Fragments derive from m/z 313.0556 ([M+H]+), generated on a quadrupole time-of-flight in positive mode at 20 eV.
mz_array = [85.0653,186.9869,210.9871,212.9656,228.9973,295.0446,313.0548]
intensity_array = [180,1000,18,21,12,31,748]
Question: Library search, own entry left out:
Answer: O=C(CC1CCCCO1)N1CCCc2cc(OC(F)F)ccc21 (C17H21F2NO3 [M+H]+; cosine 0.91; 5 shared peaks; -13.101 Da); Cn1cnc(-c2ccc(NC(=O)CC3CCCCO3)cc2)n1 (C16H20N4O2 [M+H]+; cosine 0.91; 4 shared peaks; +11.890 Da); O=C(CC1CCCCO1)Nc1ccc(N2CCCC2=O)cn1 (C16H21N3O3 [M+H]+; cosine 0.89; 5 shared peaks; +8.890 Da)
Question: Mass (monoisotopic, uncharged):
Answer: 312.0473
Question: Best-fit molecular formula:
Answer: C13H17BrN2O2
Question: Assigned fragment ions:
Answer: 295.0446 C13H16BrN2O+; 186.9869 C6H8BrN2+; 85.0653 C5H9O+
Question: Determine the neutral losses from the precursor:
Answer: H2O (water) to 295.0446
Question: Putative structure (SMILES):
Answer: Cc1cc(NC(=O)CC2CCCCO2)ncc1Br
Question: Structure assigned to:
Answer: N-(5-bromo-4-methylpyridin-2-yl)-2-(oxan-2-yl)acetamide
